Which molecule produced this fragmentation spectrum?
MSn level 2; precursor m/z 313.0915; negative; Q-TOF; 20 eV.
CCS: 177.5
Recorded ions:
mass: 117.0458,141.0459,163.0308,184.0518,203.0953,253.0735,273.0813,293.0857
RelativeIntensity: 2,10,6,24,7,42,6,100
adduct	[M-H]-
formula	C13H13F3N4O2
groups	amide; benzene ring; pyrazole; trifluoromethyl
smiles	O=C(CC(F)(F)F)NCCNC(=O)c1[nH]nc2ccccc12
